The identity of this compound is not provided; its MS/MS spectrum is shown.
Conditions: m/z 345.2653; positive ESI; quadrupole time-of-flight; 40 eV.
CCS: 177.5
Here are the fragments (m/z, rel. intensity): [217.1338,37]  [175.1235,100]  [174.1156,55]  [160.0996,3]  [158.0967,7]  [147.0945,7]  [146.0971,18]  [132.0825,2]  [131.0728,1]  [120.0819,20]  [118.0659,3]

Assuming [M+H]+, what neutral mass results? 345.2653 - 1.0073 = 344.2580 Da.
Within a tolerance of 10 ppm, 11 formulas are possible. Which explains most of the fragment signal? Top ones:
C20H32N4O +1.2 ppm, 89%
C10H30F2N10O +2.4 ppm, 25%
C13H29FN10 +5.7 ppm, 38%
Chosen: C20H32N4O. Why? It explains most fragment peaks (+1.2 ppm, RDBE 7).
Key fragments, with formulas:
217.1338 C13H17N2O+, loss of C7H16N2
175.1235 C11H15N2+, loss of C9H18N2O
174.1156 C11H14N2+, loss of C9H19N2O
158.0967 C11H12N+, loss of C9H21N3O
146.0971 C10H12N+, loss of C10H21N3O
120.0819 C8H10N+, loss of C12H23N3O
Pretty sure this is CC(=O)N1CCN(c2ccccc2CNCC2CCCN(C)C2)CC1 - formula checks out as C20H32N4O.
